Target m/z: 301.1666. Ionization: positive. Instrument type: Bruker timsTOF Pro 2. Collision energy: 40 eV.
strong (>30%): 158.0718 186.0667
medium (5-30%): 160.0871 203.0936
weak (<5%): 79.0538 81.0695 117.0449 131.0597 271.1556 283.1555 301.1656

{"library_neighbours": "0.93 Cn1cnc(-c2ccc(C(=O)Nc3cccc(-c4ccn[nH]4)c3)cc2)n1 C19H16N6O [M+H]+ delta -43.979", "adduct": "[M+H]+", "formula": "C16H20N4O2", "fragments": "203.0936 C10H11N4O+; 186.0667 C10H8N3O+; 160.0871 C9H10N3+; 158.0718 C9H8N3+", "smiles": "Cc1nnc(-c2ccc(C(=O)NC3CCOC3(C)C)cc2)[nH]1"}
